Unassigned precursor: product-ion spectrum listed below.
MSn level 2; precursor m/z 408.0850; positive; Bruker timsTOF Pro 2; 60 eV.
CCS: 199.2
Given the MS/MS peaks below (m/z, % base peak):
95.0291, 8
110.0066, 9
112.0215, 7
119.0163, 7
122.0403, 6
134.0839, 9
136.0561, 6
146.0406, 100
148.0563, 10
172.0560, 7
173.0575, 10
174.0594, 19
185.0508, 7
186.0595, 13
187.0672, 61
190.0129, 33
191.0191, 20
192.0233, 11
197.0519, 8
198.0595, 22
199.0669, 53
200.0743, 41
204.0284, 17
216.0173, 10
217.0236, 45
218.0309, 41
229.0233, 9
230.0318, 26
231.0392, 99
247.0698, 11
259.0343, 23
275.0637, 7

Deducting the [M+H]+ adduct from the precursor gives 408.0850 - 1.0073 = 407.0777 Da.
Accurate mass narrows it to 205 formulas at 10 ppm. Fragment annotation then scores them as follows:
C11H18N7O6PS +0.1 ppm, 100%
C16H12F3N7OS +0.3 ppm, 100%
C18H18FN3O3S2 +0.9 ppm, 99%
C15H14ClF4N5O2 +1.2 ppm, 100%
C18H16ClF2N5S -1.4 ppm, 100%
C18H18FN3O3S2 and C11H18N7O6PS tie on the fragments. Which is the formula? C18H18FN3O3S2 (+0.9 ppm, RDBE 11).
Explaining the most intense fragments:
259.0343 C13H8FN2OS+, loss of C5H11NO2S
231.0392 C12H8FN2S+, loss of C6H11NO3S
229.0233 C12H6FN2S+, loss of C6H13NO3S
217.0236 C11H6FN2S+, loss of C7H13NO3S
119.0163 C4H7O2S+, loss of C14H12FN3OS
112.0215 C5H6NS+, loss of C13H13FN2O3S
95.0291 C6H4F+, loss of C12H15N3O3S2
Annotation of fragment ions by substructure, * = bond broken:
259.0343 *C(=O)c1cc2c(C)nn(-c3ccc(F)cc3)c2s1
231.0392 *c1cc2c(C)nn(-c3ccc(F)cc3)c2s1
229.0233 *c1cc2c(C)nn(-c3ccc(F)cc3)c2s1
217.0236 *c1cc2c(*)nn(-c3ccc(F)cc3)c2s1
Best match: Cc1nn(-c2ccc(F)cc2)c2sc(C(=O)N(C)C3CCS(=O)(=O)C3)cc12 [C18H18FN3O3S2]
